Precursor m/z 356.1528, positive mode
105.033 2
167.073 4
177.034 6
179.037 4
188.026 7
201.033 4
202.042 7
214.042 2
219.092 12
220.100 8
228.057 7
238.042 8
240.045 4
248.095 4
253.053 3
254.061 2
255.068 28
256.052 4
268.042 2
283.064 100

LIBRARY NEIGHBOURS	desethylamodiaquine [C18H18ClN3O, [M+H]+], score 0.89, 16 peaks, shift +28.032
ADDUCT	[M+H]+
CANDIDATE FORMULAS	C20H22ClN3O (+1.1 ppm), C10H25N7O3S2 (-1.4 ppm), C10H20ClF2N9O (+2.2 ppm), C11H26N5O4PS (+3.4 ppm); 30 CHNOPSFCl formulas within 5 ppm
FORMULA	C20H22ClN3O
CLASS	Quinolines and derivatives / Aminoquinolines and derivatives
NAME	amodiaquine
SMILES	CCN(CC)Cc1cc(Nc2ccnc3cc(Cl)ccc23)ccc1O
INSTRUMENT	Orbitrap ID-X
COLLISION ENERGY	NCE 60
